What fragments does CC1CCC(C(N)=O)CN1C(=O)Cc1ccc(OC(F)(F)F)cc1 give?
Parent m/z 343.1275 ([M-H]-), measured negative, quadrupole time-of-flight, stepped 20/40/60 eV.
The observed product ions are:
# High (over 30%)
141.104 [C7H13N2O-],201.017 [C9H4F3O2-]
# Mid (5 to 30%)
132.022 [C8H4O2-],343.126 [C16H18F3N2O3-]
# Low (up to 5%)
84.992 [CF3O-],135.026
CCS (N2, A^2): 179.9
